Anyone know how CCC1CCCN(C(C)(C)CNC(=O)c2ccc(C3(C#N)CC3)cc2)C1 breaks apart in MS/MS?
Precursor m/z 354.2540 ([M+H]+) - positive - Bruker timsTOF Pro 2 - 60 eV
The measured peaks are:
strong (>30%): 115.0547 142.0654 170.0613
medium (5-30%): 114.1283 140.0499 141.0576
weak (<5%): 89.0393
